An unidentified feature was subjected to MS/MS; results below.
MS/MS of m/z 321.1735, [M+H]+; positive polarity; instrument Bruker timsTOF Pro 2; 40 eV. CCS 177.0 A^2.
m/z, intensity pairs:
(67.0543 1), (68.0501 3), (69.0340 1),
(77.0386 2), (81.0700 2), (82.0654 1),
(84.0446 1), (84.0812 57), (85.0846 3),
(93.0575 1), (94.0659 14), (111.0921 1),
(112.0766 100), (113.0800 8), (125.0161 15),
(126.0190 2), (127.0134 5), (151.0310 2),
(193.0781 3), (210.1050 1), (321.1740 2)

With [M+H]+ as the ion type, we get M = 321.1735 - 1.0073 = 320.1662.
Within 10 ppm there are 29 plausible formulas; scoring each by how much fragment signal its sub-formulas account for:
C13H22F2N4O3 +0.7 ppm, 95%
C18H25ClN2O +2.1 ppm, 92%
C16H21FN4O2 +4.3 ppm, 93%
C11H24N6O3S +9.9 ppm, 93%
C18H25ClN2O or C13H22F2N4O3? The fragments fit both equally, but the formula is C18H25ClN2O (+2.1 ppm, RDBE 7).
The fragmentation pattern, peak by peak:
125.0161 C7H6Cl+, loss of C11H20N2O; chlorobenzyl
112.0766 C6H10NO+, loss of C12H16ClN
94.0659 C6H8N+, loss of C12H18ClNO
84.0812 C5H10N+, loss of C13H16ClNO; tetrahydropyridinium (piperidine type)
Formula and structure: C18H25ClN2O; O=C(NCC1(c2cccc(Cl)c2)CCCC1)C1CCNCC1
